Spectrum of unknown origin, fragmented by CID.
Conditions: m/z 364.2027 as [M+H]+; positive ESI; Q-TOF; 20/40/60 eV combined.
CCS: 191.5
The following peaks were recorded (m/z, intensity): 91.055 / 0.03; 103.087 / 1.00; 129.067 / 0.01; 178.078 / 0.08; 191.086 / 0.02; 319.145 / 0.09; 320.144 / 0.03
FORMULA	C22H25N3O2
SMILES	CCNC(=O)CNC(=O)NCC1CC2c3ccccc3C1c1ccccc12
